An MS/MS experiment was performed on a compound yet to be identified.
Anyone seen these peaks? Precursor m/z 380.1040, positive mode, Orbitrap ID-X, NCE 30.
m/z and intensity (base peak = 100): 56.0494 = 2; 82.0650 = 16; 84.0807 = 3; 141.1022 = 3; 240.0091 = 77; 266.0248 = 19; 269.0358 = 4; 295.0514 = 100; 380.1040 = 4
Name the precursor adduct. [M+H]+
Main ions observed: 295.0514 C13H13Cl2N4+; 269.0358 C11H11Cl2N4+; 266.0248 C12H10Cl2N3+; 240.0091 C10H8Cl2N3+; 82.0650 C5H8N+
What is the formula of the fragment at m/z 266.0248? C12H10Cl2N3+
Loss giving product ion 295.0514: C4H7NO
Suggest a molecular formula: C17H19Cl2N5O
From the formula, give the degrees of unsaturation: 10
Report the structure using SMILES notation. O=C(CN1CCN(c2cnc3cc(Cl)c(Cl)cc3n2)CC1)NC1CC1
